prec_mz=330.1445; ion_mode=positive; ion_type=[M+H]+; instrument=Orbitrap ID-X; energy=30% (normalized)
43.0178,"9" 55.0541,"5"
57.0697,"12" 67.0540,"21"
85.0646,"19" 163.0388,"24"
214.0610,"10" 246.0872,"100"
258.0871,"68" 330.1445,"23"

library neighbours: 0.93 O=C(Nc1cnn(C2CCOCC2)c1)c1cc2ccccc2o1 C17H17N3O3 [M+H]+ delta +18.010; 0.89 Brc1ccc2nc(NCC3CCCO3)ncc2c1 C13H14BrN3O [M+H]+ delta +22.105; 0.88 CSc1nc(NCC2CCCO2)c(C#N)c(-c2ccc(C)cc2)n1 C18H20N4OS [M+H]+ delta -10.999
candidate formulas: C17H19N3O4 (-1.0 ppm), C10H25ClN5O3P (-3.4 ppm), C14H20FN3O5 (-4.5 ppm); 23 CHNOPSFCl formulas within 5 ppm
formula: C17H19N3O4
diagnostic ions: 57.0697 = butyl cation
groups: ester, amide, methoxy, benzene ring, pyrazole
smiles: C(=O)(OC)c1ccc(C(=O)Nc2cnn(C3CCOCC3)c2)cc1
